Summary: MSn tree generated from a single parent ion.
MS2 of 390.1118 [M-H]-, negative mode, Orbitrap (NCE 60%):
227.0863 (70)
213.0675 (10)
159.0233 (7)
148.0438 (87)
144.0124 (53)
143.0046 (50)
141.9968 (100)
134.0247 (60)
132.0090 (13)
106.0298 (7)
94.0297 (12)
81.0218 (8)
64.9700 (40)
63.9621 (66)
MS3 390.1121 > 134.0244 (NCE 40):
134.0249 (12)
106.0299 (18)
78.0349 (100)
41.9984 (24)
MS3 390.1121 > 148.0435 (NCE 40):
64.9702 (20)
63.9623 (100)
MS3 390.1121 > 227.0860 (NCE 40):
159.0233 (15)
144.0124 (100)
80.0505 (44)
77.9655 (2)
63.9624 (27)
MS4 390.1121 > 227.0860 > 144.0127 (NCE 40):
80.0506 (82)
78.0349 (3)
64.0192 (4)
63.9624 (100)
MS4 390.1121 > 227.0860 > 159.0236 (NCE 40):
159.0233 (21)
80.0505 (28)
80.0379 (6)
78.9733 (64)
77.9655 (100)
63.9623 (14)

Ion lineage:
C18H20N3O5S- -(C11H16N2O3S)-> C7H4NO2-
C18H20N3O5S- -(C13H10N2O3)-> C5H10NO2S-
C18H20N3O5S- -(C8H5NO3)-> C10H15N2O2S- -(C5H9N)-> C5H6NO2S-
C18H20N3O5S- -(C8H5NO3)-> C10H15N2O2S- -(C5H8)-> C5H7N2O2S-
{"formula": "C18H21N3O5S", "smiles": "Cn1cc(S(=O)(=O)N2CCCCC2)cc1C(=O)Nc1ccc2c(c1)OCO2"}
